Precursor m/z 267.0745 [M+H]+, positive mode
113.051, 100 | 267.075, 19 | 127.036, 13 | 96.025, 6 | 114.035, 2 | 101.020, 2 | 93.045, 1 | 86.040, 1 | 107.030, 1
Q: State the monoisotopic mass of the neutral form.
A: 266.0667
Q: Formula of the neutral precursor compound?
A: C13H9F3N2O
Q: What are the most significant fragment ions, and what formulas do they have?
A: 113.051 C5H6FN2+; 96.025 C5H3FN+
Q: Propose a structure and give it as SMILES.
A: c1nccc(NC(=O)Cc2ccc(F)c(F)c2)c1F
Q: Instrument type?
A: Bruker timsTOF Pro 2
Q: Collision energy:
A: 20/40/60 eV combined
Q: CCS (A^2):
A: 157.2
